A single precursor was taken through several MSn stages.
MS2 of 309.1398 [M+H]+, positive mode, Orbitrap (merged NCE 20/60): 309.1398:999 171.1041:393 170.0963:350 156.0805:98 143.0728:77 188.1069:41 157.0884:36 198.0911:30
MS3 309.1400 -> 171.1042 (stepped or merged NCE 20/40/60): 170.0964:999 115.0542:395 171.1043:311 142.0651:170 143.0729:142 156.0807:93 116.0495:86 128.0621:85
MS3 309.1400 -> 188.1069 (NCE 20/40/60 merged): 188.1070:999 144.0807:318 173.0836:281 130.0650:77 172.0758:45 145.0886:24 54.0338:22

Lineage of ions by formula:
C19H18FN2O+ -(C7H5FNO)-> C12H13N+
Based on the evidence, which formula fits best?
C19H17FN2O
Canonical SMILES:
c12ccccc1c(C(=O)Nc1ccc(F)cc1)c(C)c(CC)n2
